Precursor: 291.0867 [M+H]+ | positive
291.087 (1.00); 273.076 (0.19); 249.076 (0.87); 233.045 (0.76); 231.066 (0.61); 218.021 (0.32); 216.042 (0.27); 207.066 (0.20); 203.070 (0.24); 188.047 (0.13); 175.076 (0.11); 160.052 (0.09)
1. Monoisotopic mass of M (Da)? 290.0790
2. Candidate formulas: C15H14O6 (+1.3 ppm), C8H11F5N4O2 (-2.7 ppm), C9H15N4O5P (+4.9 ppm); 24 CHNOPSFCl formulas within 5 ppm
3. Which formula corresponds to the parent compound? C15H14O6
4. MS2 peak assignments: 249.076 C13H13O5+, 233.045 C12H9O5+, 231.066 C13H11O4+
5. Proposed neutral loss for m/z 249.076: C2H2O
6. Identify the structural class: Naphthopyranones
7. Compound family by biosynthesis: Polyketides; Naphthalenes
8. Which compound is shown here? O8-Demethylfonsecin B
9. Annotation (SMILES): c1(O)cc(OC)c2c(O)c3c(cc2c1)OC(C)(O)CC3=O
10. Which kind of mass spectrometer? Orbitrap ID-X
11. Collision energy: merged NCE 20/30/60
